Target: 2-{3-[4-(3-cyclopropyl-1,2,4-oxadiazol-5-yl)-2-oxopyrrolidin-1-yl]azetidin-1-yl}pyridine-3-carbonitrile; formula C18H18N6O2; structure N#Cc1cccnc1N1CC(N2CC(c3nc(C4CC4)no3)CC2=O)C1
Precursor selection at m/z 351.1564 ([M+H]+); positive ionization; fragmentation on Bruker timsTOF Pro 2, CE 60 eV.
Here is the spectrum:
above 30% of base peak:
103.030 [C6H3N2+] 132.056 [C7H6N3+] 158.072 [C9H8N3+]
5-30%:
78.034 [C5H4N+] 94.066 [C6H8N+] 105.045 [C6H5N2+] 131.061 [C8H7N2+] 157.065
CCS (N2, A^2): 177.0
